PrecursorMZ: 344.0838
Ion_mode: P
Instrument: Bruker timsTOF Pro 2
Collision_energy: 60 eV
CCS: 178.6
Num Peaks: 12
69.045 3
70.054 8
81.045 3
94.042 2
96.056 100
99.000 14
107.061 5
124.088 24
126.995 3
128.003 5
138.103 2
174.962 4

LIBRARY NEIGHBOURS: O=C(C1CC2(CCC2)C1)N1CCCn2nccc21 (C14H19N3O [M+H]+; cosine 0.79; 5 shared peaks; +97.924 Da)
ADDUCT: [M+H]+
CANDIDATE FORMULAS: C8H17ClF3N3O6 (+2.1 ppm), C14H18ClN3O3S (+2.3 ppm), C10H14FN9S2 (-9.4 ppm); 96 CHNOPSFCl formulas within 10 ppm
FORMULA: C14H18ClN3O3S
FRAGMENTS: 174.962 C6H4ClO2S+; 124.088 C6H10N3+; 107.061 C6H7N2+; 99.000 C5H4Cl+; 96.056 C4H6N3+
SMILES: CCC(C)n1ncc(NS(=O)(=O)c2ccc(Cl)c(O)c2)c1C
